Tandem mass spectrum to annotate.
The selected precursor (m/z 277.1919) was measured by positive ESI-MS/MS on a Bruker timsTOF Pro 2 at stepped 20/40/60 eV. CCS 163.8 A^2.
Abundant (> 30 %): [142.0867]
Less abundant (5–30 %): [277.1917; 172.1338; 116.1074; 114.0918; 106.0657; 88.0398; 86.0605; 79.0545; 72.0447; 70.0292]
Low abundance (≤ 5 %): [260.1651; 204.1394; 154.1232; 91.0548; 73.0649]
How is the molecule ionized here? [M+H]+. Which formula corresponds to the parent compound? C16H24N2O2. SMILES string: CC1OCCN(C(=O)C(C)C(N)c2ccccc2)C1C. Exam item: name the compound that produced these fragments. 3-amino-1-(2,3-dimethylmorpholin-4-yl)-2-methyl-3-phenylpropan-1-one.
